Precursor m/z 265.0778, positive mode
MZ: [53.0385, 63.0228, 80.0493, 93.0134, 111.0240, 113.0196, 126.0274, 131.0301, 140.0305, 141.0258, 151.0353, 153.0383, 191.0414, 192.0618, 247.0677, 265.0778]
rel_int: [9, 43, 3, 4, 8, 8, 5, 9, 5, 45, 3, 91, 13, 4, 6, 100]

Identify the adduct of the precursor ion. [M+H]+
Neutral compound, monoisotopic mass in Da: 264.0710
What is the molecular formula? C13H10F2N2O2
What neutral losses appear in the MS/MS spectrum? H2O (water) to 247.0677
Structure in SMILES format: O=C(O)c1nn(-c2ccc(F)c(F)c2)c2c1CCC2
Which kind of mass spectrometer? Orbitrap ID-X, MSn scans merged into one pseudo-MS2
Collision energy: stepped or merged NCE 20/40/60
